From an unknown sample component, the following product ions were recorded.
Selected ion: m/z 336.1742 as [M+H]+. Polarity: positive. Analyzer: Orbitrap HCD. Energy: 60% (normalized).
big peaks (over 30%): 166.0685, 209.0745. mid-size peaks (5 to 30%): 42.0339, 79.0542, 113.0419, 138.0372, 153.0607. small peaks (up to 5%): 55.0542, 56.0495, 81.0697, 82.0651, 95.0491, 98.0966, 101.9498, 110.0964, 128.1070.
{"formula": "C17H25N3O2S", "smiles": "C1CC2(CCO2)CCN1C(=O)NCCc1nc2c(s1)CCCC2"}
